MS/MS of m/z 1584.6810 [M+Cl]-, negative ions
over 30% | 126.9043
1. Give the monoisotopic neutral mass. 1549.7133
2. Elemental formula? C35H44I6N6O15
3. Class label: Benzoic acids and derivatives
4. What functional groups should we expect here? amide, alcohol, benzene ring
5. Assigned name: iodixanol
6. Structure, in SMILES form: CC(=O)N(CC(O)CN(C(C)=O)c1c(I)c(C(=O)NCC(O)CO)c(I)c(C(=O)NCC(O)CO)c1I)c1c(I)c(C(=O)NCC(O)CO)c(I)c(C(=O)NCC(O)CO)c1I
7. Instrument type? Orbitrap ID-X
8. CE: NCE 15
